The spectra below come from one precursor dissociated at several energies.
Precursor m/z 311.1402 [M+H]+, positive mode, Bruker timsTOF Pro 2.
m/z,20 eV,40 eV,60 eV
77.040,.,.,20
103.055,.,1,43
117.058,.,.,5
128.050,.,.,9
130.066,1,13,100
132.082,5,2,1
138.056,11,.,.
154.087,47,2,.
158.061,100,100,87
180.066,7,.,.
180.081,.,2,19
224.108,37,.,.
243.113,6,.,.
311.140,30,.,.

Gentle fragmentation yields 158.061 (C10H8NO+) as the main ion, while stronger fragmentation makes 130.066 (C9H8N+) the main ion.
{"fragments": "158.061 C10H8NO+; 154.087 C8H12NO2+; 138.056 C7H8NO2+; 130.066 C9H8N+; 77.040 C6H5+", "formula": "C18H18N2O3", "smiles": "Cc1[nH]c2ccccc2c1C(=O)N1CCOC(c2ccco2)C1"}
